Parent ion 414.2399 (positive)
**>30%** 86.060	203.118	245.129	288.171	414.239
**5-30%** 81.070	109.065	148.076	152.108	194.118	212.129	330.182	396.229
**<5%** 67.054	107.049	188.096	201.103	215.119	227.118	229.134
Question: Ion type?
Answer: [M+H]+
Question: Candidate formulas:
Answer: C23H31N3O4 (+2.8 ppm), C17H40N3O2PS2 (+6.5 ppm), C22H37Cl2N3 (-9.3 ppm); 70 CHNOPSFCl formulas within 10 ppm
Question: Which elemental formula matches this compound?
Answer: C23H31N3O4
Question: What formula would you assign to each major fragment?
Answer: 245.129 C14H17N2O2+, 203.118 C12H15N2O+, 86.060 C4H8NO+
Question: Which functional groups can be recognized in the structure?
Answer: amide; alcohol; methoxy; benzene ring; morpholine; pyrazole
Question: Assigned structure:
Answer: COc1cccc(-n2nc(C)c(C3COCCN3C(=O)CC3(O)CCCC3)c2C)c1
Question: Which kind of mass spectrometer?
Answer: Bruker timsTOF Pro 2
Question: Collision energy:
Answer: stepped 20/40/60 eV
Question: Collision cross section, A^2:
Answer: 203.9
